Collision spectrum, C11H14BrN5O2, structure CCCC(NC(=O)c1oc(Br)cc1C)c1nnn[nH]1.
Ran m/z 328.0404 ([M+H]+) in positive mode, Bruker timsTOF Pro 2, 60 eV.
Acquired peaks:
ProductMz = 80.0266 108.0212 118.9497 130.9497 186.9396
Relative = 7 2 5 100 79
